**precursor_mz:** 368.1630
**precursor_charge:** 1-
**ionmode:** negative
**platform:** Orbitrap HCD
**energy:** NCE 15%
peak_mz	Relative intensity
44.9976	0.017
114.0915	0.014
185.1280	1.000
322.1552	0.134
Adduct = [M+HCOO]-
Formula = C16H22FN3O3
Smiles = CCNC(=O)NC1CCCC(OC(=O)Nc2ccc(F)cc2)C1
